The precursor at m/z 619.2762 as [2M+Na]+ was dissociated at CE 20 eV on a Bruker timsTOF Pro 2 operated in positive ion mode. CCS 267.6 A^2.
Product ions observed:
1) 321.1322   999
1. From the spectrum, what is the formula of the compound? C16H18N4O2
